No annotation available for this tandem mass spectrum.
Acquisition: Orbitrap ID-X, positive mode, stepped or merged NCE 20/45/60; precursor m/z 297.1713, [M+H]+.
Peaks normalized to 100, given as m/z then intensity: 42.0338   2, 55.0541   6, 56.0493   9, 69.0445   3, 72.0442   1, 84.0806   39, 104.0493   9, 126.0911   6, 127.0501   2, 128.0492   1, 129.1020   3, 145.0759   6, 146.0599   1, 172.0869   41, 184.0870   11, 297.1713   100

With [M+H]+ as the ion type, we get M = 297.1713 - 1.0073 = 296.1640.
Mass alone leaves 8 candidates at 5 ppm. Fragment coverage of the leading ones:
C17H20N4O +1.1 ppm, 98%
C14H21FN4O2 -2.8 ppm, 63%
C9H24N6O3S +3.3 ppm, 86%
C15H25N2O2P -4.5 ppm, 63%
Selected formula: C17H20N4O (error +1.1 ppm, RDBE 10).
Explaining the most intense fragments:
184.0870 C11H10N3+, loss of C6H11NO
172.0869 C10H10N3+, loss of C7H11NO
145.0759 C9H9N2+, loss of C8H12N2O
129.1020 C6H13N2O+, loss of C11H8N2
126.0911 C7H12NO+, loss of C10H9N3
84.0806 C5H10N+, loss of C12H11N3O; tetrahydropyridinium (piperidine type)
56.0493 C3H6N+, loss of C14H15N3O
55.0541 C4H7+, loss of C13H14N4O
For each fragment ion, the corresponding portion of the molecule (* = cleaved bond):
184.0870 *C(*)Nc1cc(-c2ccccc2)ncn1
172.0869 *Nc1cc(-c2ccccc2)ncn1
129.1020 *NC1CCN(C(*)=O)CC1
126.0911 *C1CCN(C(C)=O)CC1
These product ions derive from O=C(C)N1CCC(Nc2cc(-c3ccccc3)ncn2)CC1, molecular formula C17H20N4O.
